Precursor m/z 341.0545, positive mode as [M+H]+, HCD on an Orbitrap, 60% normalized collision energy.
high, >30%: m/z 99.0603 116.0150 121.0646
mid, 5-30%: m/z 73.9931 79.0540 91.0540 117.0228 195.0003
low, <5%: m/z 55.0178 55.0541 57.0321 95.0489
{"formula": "C10H14F2N4O3S2", "groups": "amide, sulfonamide", "smiles": "C(=O)(Nc1nnc(NS(C)(=O)=O)s1)C1CCCC(F)(F)C1"}
